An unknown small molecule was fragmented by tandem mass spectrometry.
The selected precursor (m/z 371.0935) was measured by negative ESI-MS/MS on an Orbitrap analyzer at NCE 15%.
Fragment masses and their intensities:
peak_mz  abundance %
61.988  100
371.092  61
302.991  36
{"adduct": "[M+Cl]-", "formula": "C17H21ClN2O3", "smiles": "Cc1cc(C(O)CCNC(=O)NCc2ccc(Cl)cc2)c(C)o1"}
